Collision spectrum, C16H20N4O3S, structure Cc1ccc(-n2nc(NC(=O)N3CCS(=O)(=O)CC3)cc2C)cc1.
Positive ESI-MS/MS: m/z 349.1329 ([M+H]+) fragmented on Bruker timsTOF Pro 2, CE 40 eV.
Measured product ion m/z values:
large (above 30% of base peak): 214.0982
medium (5-30%): 145.0767 146.0913 136.0432 174.0669 171.0923 144.0812 147.0929 131.0734
small (below 5%): 172.0880
